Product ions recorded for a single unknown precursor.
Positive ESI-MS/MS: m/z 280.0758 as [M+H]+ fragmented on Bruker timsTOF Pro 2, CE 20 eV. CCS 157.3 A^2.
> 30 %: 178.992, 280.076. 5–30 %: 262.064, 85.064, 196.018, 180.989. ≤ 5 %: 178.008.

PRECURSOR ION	C12H14N3O3S+
FRAGMENTS	262.064 C12H12N3O2S+, 196.018 C7H6N3O2S+, 178.992 C7H3N2O2S+, 85.064 C5H9O+
NEUTRAL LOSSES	H2O (water) to 262.064
FORMULA	C12H13N3O3S
RDBE	8
GROUPS	amide; thiazole; pyrimidine
SMILES	O=C(NCC1CCCO1)c1cnc2sccn2c1=O
NAME	5-oxo-N-[(oxolan-2-yl)methyl]-5H-[1,3]thiazolo[3,2-a]pyrimidine-6-carboxamide
